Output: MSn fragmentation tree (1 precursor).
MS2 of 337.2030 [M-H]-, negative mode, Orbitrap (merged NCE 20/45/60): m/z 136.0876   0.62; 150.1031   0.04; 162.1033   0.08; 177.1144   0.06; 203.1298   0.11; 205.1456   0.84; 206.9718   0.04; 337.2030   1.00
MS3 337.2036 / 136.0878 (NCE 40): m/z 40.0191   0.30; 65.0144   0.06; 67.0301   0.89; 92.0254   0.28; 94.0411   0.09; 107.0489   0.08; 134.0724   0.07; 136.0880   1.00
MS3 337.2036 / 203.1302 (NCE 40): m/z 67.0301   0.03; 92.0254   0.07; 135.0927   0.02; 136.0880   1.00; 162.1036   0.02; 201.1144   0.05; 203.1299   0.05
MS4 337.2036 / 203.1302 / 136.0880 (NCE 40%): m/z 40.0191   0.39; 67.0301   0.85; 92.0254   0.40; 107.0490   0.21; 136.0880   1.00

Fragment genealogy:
C20H25N4O-, minus C13H15NO gives C7H10N3-
C20H25N4O-, minus C9H10O gives C11H15N4-, minus C4H5N gives C7H10N3-
Elemental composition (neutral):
C20H26N4O
SMILES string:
CC(C)c1nccc(NC2CCN(C(=O)CCc3ccccc3)C2)n1
